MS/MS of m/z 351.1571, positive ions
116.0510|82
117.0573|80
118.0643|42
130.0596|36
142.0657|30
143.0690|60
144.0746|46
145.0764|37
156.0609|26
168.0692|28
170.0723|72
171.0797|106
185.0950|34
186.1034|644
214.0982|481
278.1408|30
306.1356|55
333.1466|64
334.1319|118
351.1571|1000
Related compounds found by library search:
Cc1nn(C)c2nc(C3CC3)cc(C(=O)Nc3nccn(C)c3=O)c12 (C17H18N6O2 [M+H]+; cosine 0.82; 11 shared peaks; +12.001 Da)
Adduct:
[M+H]+
Monoisotopic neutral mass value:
350.1491
Elemental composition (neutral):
C18H18N6O2
Elucidated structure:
Cc1nn(C)c2nc(C3CC3)cc(C(=O)Nc3cccc(C(N)=O)n3)c12
MS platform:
Bruker timsTOF Pro 2
Which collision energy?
stepped 20/40/60 eV
CCS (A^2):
176.7
